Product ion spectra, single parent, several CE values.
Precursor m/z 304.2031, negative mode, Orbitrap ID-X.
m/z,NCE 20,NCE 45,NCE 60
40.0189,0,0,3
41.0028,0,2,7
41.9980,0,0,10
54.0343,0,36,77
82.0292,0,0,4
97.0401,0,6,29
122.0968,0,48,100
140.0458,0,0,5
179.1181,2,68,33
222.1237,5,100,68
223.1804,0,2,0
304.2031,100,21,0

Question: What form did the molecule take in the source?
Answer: [M-H]-
Question: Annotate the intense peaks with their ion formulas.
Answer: 222.1237 C11H16N3O2-; 179.1181 C10H15N2O-
Question: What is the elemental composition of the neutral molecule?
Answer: C17H27N3O2
Question: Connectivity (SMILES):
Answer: CNc1cc(=O)n(C2CCCCC2)c(=O)n1C1CCCCC1
